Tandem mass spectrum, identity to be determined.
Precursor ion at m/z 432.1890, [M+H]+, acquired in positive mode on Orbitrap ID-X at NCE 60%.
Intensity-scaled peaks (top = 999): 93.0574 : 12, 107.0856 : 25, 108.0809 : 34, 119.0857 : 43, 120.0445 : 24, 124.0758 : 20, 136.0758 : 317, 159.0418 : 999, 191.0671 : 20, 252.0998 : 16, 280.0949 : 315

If [M+H]+ is correct, the neutral compound is 432.1890 - 1.0073 = 431.1817 Da.
Of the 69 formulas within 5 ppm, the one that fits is C23H24F3N3O2 (-0.8 ppm, RDBE 12).
Fragment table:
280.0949 C15H13F3NO+, loss of C8H12N2O
159.0418 C8H6F3+, loss of C15H19N3O2
136.0758 C8H10NO+, loss of C15H15F3N2O
108.0809 C7H10N+, loss of C16H15F3N2O2
Likely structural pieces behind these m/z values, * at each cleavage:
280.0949 *C(=O)c1c(C)cn(Cc2ccc(C(F)(F)F)cc2)c1C
159.0418 *Cc1ccc(C(F)(F)F)cc1
136.0758 *Cc1c(C)cc(C)[nH]c1=O
108.0809 *Cn1cc(C)c(*)c1C
Annotated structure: DM-01 (C23H24F3N3O2), Cc1cc(C)c(CNC(=O)c2c(C)cn(Cc3ccc(C(F)(F)F)cc3)c2C)c(=O)[nH]1
